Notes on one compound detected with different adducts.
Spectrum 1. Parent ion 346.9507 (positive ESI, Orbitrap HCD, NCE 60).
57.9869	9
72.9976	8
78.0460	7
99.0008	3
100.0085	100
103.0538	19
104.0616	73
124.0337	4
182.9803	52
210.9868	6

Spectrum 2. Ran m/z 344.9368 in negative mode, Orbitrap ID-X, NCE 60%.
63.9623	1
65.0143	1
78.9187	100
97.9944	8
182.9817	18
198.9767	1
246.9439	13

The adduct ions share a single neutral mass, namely 345.9434 from 346.9507 as [M+H]+; 345.9441 from 344.9368 as [M-H]-.
{"formula": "C11H11BrN2O2S2", "fragments": "from the [M+H]+ precursor, 182.9803 C8H8Br+, 124.0337 C7H8S+, 104.0616 C8H8+, 103.0538 C8H7+, 100.0085 C3H4N2S+", "smiles": "Cc1cc(S(=O)(=O)Nc2nccs2)c(C)cc1Br", "name": "4-bromo-2,5-dimethyl-N-(1,3-thiazol-2-yl)benzenesulfonamide"}
